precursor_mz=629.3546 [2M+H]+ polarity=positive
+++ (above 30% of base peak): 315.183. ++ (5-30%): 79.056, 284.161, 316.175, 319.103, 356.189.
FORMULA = C17H22N4O2
SMILES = COc1cc(CNC2CCN(c3cnn(C)c3)C2=O)ccc1C
INSTRUMENT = Bruker timsTOF Pro 2
COLLISION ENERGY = stepped 20/40/60 eV
CCS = 238.0
